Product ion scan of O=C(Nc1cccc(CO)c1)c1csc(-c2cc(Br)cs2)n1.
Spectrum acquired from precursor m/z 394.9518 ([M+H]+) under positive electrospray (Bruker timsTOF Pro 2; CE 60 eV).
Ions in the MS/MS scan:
intense, > 30 %: m/z 199.9172
moderate, 5–30 %: m/z 89.0395, 106.0659, 118.0659, 134.0191, 135.0267, 162.0367, 164.9708, 175.0083, 243.8889, 271.8851
